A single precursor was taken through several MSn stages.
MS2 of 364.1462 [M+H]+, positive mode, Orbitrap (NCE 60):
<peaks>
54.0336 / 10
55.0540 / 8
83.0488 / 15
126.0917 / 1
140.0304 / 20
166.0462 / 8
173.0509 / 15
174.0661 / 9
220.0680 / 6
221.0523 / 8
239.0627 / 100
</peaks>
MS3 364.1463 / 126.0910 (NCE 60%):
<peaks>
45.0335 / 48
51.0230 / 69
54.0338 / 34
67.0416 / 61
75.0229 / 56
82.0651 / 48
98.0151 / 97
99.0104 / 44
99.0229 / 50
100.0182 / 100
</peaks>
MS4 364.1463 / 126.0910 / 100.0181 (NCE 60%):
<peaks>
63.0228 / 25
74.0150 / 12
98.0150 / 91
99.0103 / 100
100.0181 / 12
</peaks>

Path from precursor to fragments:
C18H20F2N3O3+, minus C11H8F2N2O2 gives C7H12NO+, minus H10O gives C7H2N+
{"formula": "C18H19F2N3O3", "smiles": "Cc1cn(-c2c(F)cccc2F)nc1C(=O)N1CCOCC12CCOC2"}
